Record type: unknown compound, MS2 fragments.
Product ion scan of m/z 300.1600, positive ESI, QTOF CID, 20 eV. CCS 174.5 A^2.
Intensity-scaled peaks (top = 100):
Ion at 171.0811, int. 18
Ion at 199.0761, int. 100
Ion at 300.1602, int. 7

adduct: [M+H]+
formula: C18H21NO3
smiles: COC(=O)C(NC1CCOCC1)c1ccc2ccccc2c1
